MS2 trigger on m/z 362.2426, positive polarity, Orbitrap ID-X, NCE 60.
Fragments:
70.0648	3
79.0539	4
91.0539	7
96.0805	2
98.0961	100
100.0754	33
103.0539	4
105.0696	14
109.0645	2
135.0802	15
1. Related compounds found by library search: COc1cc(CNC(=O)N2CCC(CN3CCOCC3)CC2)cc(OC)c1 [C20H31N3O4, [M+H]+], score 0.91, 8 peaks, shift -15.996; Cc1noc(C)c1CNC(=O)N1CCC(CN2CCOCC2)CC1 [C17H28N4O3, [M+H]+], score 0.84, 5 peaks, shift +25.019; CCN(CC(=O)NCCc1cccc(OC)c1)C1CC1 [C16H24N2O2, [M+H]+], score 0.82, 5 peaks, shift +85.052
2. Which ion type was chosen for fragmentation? [M+H]+
3. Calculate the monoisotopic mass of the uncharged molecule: 361.2365
4. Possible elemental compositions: C15H31F4N3O2 (+0.2 ppm), C14H32N7O2P (-0.5 ppm), C15H32ClN7O (-1.0 ppm), C20H31N3O3 (-3.4 ppm), C18H30F3N3O (+3.4 ppm); 10 CHNOPSFCl formulas within 5 ppm
5. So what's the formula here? C20H31N3O3
6. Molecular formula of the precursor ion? C20H32N3O3+
7. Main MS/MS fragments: 135.0802 C9H11O+; 100.0754 C5H10NO+; 98.0961 C6H12N+
8. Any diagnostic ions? 100.0754 = methylene-morpholinium; 91.0539 = benzyl/tropylium
9. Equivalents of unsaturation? 7
10. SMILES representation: COCc1ccc(CNC(=O)N2CCC(CN3CCOCC3)CC2)cc1
